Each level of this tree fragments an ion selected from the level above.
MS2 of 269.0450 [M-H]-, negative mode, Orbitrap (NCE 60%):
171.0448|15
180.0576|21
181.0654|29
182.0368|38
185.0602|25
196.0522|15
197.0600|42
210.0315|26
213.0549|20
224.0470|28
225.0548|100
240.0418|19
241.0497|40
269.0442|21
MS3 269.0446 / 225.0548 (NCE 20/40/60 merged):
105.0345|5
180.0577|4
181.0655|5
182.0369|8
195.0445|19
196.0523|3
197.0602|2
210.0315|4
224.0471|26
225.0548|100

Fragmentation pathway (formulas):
C15H9O5-, minus CO2 gives C14H9O3-
FORMULA: C15H10O5
NAME: emodin
SMILES: c1(O)cc(O)c2c(c1)C(=O)c1cc(C)cc(O)c1C2=O
